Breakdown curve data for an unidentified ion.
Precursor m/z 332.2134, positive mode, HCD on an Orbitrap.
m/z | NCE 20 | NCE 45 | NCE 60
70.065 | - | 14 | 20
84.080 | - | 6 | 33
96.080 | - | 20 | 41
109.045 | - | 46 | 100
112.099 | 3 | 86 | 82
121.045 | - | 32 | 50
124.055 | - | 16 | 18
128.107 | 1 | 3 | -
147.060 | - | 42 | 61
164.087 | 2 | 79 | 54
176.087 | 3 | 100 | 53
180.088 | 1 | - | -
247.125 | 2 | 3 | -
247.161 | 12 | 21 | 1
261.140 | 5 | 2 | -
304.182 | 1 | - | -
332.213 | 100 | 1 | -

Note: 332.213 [C19H27FN3O+] is the top peak at low CE, replaced by 109.045 [C7H6F+] once the energy is high.
Which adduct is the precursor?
[M+H]+
List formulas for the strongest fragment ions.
247.161 C15H20FN2+; 176.087 C11H11FN+; 164.087 C10H11FN+; 147.060 C10H8F+; 124.055 C7H7FN+; 121.045 C8H6F+; 112.099 C6H12N2+; 109.045 C7H6F+
Best-fit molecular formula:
C19H26FN3O
Connectivity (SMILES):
O=C(NC1CC1)C(c1ccc(F)cc1)N1CCC(N2CCCC2)C1
